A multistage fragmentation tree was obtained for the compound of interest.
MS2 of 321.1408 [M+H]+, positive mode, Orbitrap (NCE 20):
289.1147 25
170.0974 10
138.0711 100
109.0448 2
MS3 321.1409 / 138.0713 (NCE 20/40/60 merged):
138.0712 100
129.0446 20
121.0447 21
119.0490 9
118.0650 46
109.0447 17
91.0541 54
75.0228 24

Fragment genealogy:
C17H19F2N2O2+, minus C9H10FNO2 gives C8H9FN+
Formula: C17H18F2N2O2
Smiles: COC(CNC(=O)NCc1ccc(F)cc1)c1cccc(F)c1
